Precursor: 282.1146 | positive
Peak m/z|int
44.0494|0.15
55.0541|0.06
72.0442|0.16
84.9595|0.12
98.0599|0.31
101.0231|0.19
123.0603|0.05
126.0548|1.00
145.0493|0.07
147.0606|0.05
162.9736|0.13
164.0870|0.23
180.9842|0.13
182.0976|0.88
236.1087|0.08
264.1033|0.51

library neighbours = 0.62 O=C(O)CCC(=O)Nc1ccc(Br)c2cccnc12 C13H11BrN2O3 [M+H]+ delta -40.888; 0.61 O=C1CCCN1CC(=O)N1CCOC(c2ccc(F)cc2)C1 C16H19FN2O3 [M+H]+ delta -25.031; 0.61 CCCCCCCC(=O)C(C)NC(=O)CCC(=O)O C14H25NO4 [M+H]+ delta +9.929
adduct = [M+H]+
neutral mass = 281.1063
candidate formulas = C11H17F2NO5 (-0.6 ppm), C8H20N5O2PS (-0.7 ppm), C14H16FNO4 (+3.5 ppm), C10H21ClN3O2P (+4.7 ppm); 11 CHNOPSFCl formulas within 5 ppm
formula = C14H16FNO4
fragments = 264.1033 C14H15FNO3+, 182.0976 C10H13FNO+, 164.0870 C10H11FN+, 126.0548 C6H8NO2+, 101.0231 C4H5O3+, 98.0599 C5H8NO+, 72.0442 C3H6NO+, 44.0494 C2H6N+
smiles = O=C(O)CCC(=O)N1CCOC(c2ccc(F)cc2)C1
instrument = Orbitrap ID-X
collision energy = NCE 30
